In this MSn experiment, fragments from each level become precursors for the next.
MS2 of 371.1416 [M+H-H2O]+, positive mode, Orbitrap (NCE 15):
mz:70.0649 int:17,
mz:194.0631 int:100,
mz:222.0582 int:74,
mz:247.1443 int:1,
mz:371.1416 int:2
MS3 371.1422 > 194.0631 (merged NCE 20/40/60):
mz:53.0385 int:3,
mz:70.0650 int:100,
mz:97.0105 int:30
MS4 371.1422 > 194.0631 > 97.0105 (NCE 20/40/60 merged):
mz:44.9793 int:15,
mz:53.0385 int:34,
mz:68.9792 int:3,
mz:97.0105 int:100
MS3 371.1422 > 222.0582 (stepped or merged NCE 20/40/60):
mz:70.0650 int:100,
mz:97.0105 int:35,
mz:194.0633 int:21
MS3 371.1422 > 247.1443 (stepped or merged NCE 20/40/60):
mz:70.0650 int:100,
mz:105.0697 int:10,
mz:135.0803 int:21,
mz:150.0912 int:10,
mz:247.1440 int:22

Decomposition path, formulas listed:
C20H23N2O3S+ -(C10H11NO2)-> C10H12NOS+ -(C5H7NO)-> C5H5S+
C20H23N2O3S+ -(C9H11NO)-> C11H12NO2S+
C20H23N2O3S+ -(C6H4OS)-> C14H19N2O2+
Predicted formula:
C20H24N2O4S
Annotated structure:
COc1ccc(C(O)CNC(=O)C2CCCN2C(=O)Cc2cccs2)cc1
